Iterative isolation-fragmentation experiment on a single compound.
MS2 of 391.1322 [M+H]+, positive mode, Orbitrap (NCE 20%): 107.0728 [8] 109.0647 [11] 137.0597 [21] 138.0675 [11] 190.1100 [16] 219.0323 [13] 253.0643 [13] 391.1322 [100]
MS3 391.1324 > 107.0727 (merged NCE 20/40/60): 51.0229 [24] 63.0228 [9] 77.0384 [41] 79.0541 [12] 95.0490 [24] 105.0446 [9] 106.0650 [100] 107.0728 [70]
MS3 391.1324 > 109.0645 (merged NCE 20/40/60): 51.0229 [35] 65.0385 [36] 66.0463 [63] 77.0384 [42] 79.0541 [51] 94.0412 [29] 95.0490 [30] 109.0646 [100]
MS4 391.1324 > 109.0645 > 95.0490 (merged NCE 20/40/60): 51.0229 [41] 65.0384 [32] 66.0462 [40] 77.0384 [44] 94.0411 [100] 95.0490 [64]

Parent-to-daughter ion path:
C19H23N2O5S+ -(C12H14NO5S)-> C7H9N+
C19H23N2O5S+ -(C12H14N2O4S)-> C7H9O+ -(CH2)-> C6H7O+
FORMULA	C19H22N2O5S
SMILES	c1cccc(N2CC(CNS(=O)(=O)c3cc(OC)ccc3OC)CC2=O)c1
